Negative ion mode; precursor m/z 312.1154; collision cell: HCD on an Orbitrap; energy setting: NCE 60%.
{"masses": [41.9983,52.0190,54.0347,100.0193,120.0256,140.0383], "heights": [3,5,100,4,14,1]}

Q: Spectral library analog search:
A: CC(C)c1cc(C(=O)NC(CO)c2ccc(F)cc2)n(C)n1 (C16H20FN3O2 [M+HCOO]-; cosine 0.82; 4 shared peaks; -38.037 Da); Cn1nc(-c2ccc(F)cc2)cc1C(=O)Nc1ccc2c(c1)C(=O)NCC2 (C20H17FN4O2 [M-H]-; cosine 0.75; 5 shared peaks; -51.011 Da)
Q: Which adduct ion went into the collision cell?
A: [M-H]-
Q: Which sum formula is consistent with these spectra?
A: C17H16FN3O2
Q: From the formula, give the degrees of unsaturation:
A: 11
Q: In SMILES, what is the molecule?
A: Cn1nc(-c2ccc(F)cc2)cc1C(=O)NCCc1ccoc1
